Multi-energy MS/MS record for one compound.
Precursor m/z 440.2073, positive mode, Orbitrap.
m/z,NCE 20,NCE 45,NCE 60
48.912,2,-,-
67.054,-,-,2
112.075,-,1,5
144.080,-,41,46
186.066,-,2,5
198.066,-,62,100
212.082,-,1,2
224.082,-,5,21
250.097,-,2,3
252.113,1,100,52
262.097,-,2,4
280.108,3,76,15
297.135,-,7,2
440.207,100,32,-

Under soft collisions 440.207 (C26H26N5O2+) leads; under hard collisions 198.066 (C11H8N3O+) leads.
Adduct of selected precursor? [M+H]+. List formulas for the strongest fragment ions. 280.108 C16H14N3O2+; 252.113 C15H14N3O+; 224.082 C13H10N3O+; 198.066 C11H8N3O+; 144.080 C10H10N+. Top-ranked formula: C26H25N5O2. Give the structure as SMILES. O=C(NCCc1c[nH]c2ccccc12)C1CCN(c2ncnc3c2oc2ccccc23)CC1.
